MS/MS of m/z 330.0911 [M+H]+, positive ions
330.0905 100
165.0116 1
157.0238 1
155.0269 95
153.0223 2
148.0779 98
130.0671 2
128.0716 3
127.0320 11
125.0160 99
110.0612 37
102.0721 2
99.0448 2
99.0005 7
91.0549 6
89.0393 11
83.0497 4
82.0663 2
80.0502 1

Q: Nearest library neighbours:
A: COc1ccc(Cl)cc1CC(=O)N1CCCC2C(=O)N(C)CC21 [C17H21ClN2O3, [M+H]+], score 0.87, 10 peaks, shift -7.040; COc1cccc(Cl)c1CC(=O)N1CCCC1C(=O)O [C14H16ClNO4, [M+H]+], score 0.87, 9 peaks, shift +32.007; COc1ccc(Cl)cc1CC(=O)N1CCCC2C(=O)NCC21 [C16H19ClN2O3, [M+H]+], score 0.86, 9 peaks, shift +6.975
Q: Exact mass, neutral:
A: 329.0830
Q: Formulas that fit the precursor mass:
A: C7H15F4N3O7 (-2.4 ppm), C15H17ClFNO4 (+2.5 ppm), C17H16NO4P (+6.5 ppm); 70 CHNOPSFCl formulas within 10 ppm
Q: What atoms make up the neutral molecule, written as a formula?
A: C15H17ClFNO4
Q: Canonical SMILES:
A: COc1ccc(Cl)cc1CC(=O)N1CCC(CF)(C(=O)O)C1
Q: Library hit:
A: 1-[2-(5-chloro-2-methoxyphenyl)acetyl]-3-(fluoromethyl)pyrrolidine-3-carboxylic acid
Q: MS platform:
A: Bruker timsTOF Pro 2
Q: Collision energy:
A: 20/40/60 eV combined
Q: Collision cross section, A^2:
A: 173.0
